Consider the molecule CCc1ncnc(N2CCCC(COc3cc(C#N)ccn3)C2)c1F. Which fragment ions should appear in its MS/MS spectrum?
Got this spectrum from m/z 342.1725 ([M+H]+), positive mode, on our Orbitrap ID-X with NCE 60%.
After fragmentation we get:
79.054 = 7, 81.070 = 8, 127.066 = 4, 142.077 = 5, 154.077 = 27, 168.093 = 100
194.109 = 6, 222.140 = 6
